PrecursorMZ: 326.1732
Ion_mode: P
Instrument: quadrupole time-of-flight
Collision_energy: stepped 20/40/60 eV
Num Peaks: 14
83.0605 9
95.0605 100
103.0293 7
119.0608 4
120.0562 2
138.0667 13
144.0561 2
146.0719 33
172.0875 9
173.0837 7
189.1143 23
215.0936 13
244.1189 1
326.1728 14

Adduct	[M+H]+
Formula	C16H19N7O
Smiles	C1CN(C(=O)NCc2ccnn2C)CCN1c1ccc(C#N)cn1
